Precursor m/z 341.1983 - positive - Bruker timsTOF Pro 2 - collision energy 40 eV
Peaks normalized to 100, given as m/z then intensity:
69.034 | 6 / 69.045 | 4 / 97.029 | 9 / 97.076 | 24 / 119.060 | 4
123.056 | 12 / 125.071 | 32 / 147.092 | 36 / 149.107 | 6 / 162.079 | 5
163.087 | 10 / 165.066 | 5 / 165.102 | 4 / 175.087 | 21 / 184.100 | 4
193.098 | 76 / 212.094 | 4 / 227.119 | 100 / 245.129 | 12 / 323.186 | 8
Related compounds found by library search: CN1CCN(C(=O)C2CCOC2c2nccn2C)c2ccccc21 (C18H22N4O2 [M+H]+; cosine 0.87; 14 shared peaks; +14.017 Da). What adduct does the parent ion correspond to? [M+H]+. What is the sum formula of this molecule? C19H24N4O2. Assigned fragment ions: 227.119 C14H15N2O+, 193.098 C10H13N2O2+, 147.092 C9H11N2+. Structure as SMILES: CCn1ccnc1C1OCCC1C(=O)N1CCN(C)c2ccccc21.
